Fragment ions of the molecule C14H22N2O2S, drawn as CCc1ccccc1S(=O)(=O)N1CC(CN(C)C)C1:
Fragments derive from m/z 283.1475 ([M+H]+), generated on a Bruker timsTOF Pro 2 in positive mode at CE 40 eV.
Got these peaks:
- > 30 %: 105.0703
- 5–30 %: 77.0396 79.0546 82.0654 96.0811 103.0548
- ≤ 5 %: 84.0808 86.0964 98.0960 113.1070
CCS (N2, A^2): 164.7
